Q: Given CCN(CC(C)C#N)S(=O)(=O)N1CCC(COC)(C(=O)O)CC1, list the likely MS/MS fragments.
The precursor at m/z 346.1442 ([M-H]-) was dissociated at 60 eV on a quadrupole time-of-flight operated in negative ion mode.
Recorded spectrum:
{"Mz": [63.9623, 64.9705, 77.9662, 78.9741, 93.9963, 94.9925, 108.0134, 121.0085, 123.0236], "y": [7.3, 4.5, 7.0, 61.4, 2.2, 78.1, 5.9, 2.0, 100.0]}
CCS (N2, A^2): 176.3
